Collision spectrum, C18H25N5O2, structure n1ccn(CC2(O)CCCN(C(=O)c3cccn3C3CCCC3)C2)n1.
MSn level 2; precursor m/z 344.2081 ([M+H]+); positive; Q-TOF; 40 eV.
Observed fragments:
94.029	72	C5H4NO+
96.081	2	C6H10N+
121.029	4	C7H5O2+
149.024	27	C6H3N3O2+
162.092	100	C10H12NO+
